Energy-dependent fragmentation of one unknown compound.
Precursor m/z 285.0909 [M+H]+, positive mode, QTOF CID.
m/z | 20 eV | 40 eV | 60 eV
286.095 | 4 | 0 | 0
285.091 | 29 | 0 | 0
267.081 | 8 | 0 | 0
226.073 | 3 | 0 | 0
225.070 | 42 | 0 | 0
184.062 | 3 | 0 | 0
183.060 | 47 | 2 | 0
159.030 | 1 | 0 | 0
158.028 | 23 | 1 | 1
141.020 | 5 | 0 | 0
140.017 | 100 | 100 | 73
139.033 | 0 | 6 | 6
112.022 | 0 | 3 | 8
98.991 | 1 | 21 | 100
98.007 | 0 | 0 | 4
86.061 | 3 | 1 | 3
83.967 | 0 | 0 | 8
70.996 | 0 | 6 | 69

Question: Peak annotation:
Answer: 225.070 C10H13N2O2S+, 183.060 C8H11N2OS+, 140.017 C6H6NOS+
Question: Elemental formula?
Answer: C12H16N2O4S
Question: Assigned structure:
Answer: Cc1nc(C(=O)N2CCOCC2CC(=O)O)c(C)s1
